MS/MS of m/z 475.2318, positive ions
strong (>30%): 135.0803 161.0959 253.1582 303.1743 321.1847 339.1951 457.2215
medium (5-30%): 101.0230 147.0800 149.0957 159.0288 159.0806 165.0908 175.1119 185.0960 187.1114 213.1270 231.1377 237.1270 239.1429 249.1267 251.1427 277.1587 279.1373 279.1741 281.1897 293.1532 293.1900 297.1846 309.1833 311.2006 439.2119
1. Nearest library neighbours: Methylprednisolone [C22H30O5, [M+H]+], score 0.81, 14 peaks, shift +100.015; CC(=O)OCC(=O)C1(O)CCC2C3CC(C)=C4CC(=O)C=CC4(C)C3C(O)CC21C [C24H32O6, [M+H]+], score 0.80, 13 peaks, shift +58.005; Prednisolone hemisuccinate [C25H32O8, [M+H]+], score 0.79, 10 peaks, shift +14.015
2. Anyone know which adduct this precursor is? [M+H]+
3. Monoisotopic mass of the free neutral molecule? 474.2254
4. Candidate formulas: C30H32ClFN2 (+1.5 ppm), C26H34O8 (-1.8 ppm), C19H39FN2O6S2 (+2.5 ppm), C23H34F3N2O3P (-2.9 ppm), C17H28F2N10O4 (-3.8 ppm); 97 CHNOPSFCl formulas within 5 ppm
5. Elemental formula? C26H34O8
6. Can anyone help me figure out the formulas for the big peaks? 339.1951 C22H27O3+; 321.1847 C22H25O2+; 161.0959 C11H13O+
7. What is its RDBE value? 10
8. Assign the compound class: Steroids and steroid derivatives / Pregnane steroids
9. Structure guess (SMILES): CC1CC2C(C(O)CC3(C)C2CCC3(O)C(=O)COC(=O)CCC(=O)O)C2(C)C=CC(=O)C=C12
10. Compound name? Methylprednisolone hemisuccinate
11. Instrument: Orbitrap ID-X
12. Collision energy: 15% (normalized)
